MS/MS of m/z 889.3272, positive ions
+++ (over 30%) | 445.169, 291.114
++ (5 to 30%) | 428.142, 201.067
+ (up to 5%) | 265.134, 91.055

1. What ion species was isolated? [2M+H]+
2. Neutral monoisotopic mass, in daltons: 444.1598
3. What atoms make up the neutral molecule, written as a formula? C25H21FN4O3
4. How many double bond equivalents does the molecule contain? 17
5. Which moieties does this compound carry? amide; methoxy; benzene ring; pyrazole; aryl fluoride
6. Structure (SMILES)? COc1cccc(-c2nn(Cc3ccccc3)cc2C(=O)Nc2ccc(F)c(C(N)=O)c2)c1
7. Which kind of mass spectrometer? Bruker timsTOF Pro 2
8. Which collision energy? 40 eV
9. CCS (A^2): 285.9
